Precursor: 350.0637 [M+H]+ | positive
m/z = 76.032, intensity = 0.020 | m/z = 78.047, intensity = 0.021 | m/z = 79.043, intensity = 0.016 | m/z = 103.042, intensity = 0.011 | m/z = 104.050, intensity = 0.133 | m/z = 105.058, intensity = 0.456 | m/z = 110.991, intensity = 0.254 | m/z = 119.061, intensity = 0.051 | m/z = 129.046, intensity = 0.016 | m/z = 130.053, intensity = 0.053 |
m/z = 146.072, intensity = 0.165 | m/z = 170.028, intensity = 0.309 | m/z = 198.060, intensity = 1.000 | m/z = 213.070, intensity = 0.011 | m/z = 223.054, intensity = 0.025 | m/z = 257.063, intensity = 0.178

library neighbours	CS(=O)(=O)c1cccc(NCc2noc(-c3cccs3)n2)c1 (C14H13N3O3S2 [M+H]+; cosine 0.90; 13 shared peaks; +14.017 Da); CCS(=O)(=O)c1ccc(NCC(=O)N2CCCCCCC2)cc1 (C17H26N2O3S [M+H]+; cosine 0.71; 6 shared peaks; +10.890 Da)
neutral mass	349.0555
candidate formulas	C15H15N3O3S2 (+2.7 ppm), C20H9F2NO3 (+3.9 ppm), C17H11ClF3N3 (-8.4 ppm), C20H15NOS2 (-8.8 ppm); 106 CHNOPSFCl formulas within 10 ppm
formula	C15H15N3O3S2
precursor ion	C15H16N3O3S2+
groups	sulfone, aniline nitrogen, benzene ring, thiophene
smiles	c1ccc(S(=O)(=O)CC)cc1NCc1noc(-c2cccs2)n1
name	3-(ethanesulfonyl)-N-{[5-(thiophen-2-yl)-1,2,4-oxadiazol-3-yl]methyl}aniline
instrument	Bruker timsTOF Pro 2
collision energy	stepped 20/40/60 eV
ccs	250.7
